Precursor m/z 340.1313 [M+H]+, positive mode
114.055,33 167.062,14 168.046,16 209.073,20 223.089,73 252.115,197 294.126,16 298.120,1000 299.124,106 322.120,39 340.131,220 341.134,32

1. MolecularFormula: C15H18FN3O5
2. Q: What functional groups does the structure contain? carboxylic acid, amide, pyridine, morpholine, aryl fluoride
3. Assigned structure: CC(=O)N(CC(=O)O)CC1CN(C(=O)c2cncc(F)c2)CCO1
4. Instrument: Bruker timsTOF Pro 2
5. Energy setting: 20 eV
6. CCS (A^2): 171.5
